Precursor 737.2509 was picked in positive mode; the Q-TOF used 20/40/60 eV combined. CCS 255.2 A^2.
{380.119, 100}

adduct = [2M+Na]+
neutral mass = 357.1300
formula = C16H18F3N3O3
